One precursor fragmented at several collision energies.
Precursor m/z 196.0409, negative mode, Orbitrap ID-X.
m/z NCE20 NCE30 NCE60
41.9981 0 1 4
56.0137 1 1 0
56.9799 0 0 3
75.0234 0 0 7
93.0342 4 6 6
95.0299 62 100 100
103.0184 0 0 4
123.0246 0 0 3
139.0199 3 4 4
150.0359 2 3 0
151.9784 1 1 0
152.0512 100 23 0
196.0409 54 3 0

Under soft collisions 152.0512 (C8H7FNO-) leads; under hard collisions 95.0299 (C6H4F-) leads.
Adduct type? [M-H]-
Anyone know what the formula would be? C9H8FNO3
Output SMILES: O=C(O)CNC(=O)c1ccc(F)cc1
Proposed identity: p-Fluorohippuric acid
